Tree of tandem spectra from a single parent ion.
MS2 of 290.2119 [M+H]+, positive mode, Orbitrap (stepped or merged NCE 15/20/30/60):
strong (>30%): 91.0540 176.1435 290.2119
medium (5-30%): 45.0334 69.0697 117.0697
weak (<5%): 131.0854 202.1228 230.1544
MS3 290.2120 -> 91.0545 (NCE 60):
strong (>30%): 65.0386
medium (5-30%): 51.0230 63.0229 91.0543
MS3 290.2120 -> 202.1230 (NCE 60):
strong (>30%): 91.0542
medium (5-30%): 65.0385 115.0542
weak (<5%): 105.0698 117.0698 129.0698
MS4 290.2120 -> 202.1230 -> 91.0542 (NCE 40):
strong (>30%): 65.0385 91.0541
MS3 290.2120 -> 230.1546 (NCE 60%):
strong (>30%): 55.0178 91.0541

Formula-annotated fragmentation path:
C18H28NO2+ -(C11H21NO2)-> C7H7+
C18H28NO2+ -(C5H12O)-> C13H16NO+ -(C6H9NO)-> C7H7+
C18H28NO2+ -(C3H8O)-> C15H20NO+
Question: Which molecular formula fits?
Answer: C18H27NO2
Question: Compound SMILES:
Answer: CC(C)C(O)CC(=O)N1CCC(Cc2ccccc2)CC1
